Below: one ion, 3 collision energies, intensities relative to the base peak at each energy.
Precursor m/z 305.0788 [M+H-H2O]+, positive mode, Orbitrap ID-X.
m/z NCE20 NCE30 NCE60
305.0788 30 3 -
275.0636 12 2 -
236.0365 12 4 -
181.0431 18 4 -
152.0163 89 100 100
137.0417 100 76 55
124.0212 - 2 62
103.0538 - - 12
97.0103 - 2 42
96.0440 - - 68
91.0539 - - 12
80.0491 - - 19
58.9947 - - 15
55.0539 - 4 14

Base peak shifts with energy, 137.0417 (C8H9S+) first, then 152.0163 (C7H6NOS+) at the top of the ramp.
From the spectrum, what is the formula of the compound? C15H18N2O2S2
Give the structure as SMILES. CSc1ncccc1C(=O)NCC(C)(O)Cc1ccsc1
Identify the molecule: N-{2-hydroxy-2-[(thiophen-3-yl)methyl]propyl}-2-(methylsulfanyl)pyridine-3-carboxamide
